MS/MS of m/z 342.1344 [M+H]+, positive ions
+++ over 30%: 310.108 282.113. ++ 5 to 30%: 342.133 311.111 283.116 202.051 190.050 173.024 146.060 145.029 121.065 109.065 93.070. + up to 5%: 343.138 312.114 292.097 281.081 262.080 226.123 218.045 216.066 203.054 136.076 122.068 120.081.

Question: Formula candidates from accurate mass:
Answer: C12H16F5N5O (-1.1 ppm), C19H19NO5 (+2.3 ppm), C18H20N3O2P (-6.4 ppm), C14H25F2NO2S2 (-6.9 ppm), C15H21FN3O3P (-9.8 ppm); 57 CHNOPSFCl formulas within 10 ppm
Question: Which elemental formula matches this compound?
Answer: C19H19NO5
Question: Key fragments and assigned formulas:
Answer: 310.108 C18H16NO4+, 282.113 C17H16NO3+, 202.051 C11H8NO3+, 173.024 C10H5O3+, 145.029 C9H5O2+, 121.065 C8H9O+, 109.065 C7H9O+, 93.070 C7H9+
Question: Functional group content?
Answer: ester, amide, methoxy, benzene ring, piperidine
Question: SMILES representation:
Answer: COC(=O)C1CC12CCN(C(=O)c1cc3ccccc3c(=O)o1)CC2
Question: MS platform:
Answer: Bruker timsTOF Pro 2
Question: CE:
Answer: 20 eV
Question: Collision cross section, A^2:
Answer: 181.8
